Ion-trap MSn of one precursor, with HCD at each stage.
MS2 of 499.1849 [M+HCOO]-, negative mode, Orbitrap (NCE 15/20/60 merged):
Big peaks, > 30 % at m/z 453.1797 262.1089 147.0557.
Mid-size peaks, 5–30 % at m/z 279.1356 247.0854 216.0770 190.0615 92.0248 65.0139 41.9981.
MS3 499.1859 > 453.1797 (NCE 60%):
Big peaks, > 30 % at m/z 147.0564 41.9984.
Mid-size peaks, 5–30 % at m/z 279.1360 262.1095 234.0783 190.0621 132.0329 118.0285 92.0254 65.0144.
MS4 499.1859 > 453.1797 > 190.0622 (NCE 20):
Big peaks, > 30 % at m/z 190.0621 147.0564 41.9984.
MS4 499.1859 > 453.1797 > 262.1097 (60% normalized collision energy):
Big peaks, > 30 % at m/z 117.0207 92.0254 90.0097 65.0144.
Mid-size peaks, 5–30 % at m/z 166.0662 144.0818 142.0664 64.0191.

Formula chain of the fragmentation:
C25H23N8O4- -(CH2O2)-> C24H21N8O2- -(C15H13N5)-> C9H8N3O2-
C25H23N8O4- -(CH2O2)-> C24H21N8O2- -(C9H9N3O2)-> C15H12N5-
FORMULA: C24H22N8O2
SMILES: Cn1c(=O)[nH]c2ccc(C(=O)NCCC3CN(c4ncnc5[nH]ncc45)c4ccccc43)cc21
